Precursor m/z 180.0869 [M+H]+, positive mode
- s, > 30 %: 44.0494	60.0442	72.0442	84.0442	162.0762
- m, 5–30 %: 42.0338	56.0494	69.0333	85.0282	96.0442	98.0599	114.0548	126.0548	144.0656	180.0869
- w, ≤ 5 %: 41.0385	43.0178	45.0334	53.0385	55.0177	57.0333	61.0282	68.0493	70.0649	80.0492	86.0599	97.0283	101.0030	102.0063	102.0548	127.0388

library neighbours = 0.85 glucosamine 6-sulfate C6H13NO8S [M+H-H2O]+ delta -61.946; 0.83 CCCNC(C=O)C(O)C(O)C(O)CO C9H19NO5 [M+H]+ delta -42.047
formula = C6H13NO5
fragments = 162.0762 C6H12NO4+; 144.0656 C6H10NO3+; 85.0282 C4H5O2+; 84.0442 C4H6NO+; 72.0442 C3H6NO+; 60.0442 C2H6NO+; 56.0494 C3H6N+; 44.0494 C2H6N+
np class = Carbohydrates / Aminosugars and aminoglycosides
groups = alcohol; primary amine
name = 2-Amino-2-Deoxy-D-Glucopyranose
smiles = NC1C(O)OC(CO)C(O)C1O
reported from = Escherichia coli
instrument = Orbitrap ID-X
collision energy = NCE 15/20/60 merged
